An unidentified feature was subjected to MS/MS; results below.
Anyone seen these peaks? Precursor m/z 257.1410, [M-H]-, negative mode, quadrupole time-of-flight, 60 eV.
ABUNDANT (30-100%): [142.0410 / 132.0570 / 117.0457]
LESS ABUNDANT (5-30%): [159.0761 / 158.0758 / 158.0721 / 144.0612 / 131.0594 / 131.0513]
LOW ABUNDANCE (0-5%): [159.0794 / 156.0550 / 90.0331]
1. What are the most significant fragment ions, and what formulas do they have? 158.0721 C9H8N3-, 156.0550 C9H6N3-, 142.0410 C8H4N3-, 132.0570 C7H6N3-, 131.0594 C8H7N2-, 117.0457 C7H5N2-
2. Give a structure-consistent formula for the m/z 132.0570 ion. C7H6N3-
3. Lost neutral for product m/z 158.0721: C5H9NO
4. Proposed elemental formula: C14H18N4O
5. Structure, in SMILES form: CC(=O)N1CCCN(c2nc3ccccc3[nH]2)CC1
